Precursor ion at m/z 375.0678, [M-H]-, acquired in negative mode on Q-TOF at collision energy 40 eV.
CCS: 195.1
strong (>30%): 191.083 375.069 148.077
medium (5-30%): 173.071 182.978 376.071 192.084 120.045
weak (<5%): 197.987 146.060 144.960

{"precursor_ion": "C19H17Cl2N2O2-", "fragments": "197.987 C9H6Cl2N-, 191.083 C10H11N2O2-, 182.978 C9H5Cl2-, 173.071 C10H9N2O-, 148.077 C9H10NO-, 146.060 C9H8NO-, 144.960 C6H3Cl2-, 120.045 C7H6NO-", "formula": "C19H18Cl2N2O2", "rdbe": "11", "groups": "amide, benzene ring, pyridine, aryl chloride", "name": "N-(4,5-dichloro-2,3-dihydro-1H-inden-1-yl)-2-oxo-1,2,5,6,7,8-hexahydroquinoline-3-carboxamide", "smiles": "C1CCCc2[nH]c(=O)c(C(=O)NC3CCc4c3ccc(Cl)c4Cl)cc21"}
